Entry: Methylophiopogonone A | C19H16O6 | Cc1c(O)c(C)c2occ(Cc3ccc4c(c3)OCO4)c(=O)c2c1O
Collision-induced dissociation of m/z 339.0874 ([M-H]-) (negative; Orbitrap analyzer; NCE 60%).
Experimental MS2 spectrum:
BEGIN PEAKS
79.018|29% "C5H3O-"
131.050|100%
135.045|43% "C8H7O2-"
179.034|43%
189.055|32% "C11H9O3-"
205.050|36% "C11H9O4-"
217.050|46% "C12H9O4-"
311.092|28% "C18H15O5-"
END PEAKS
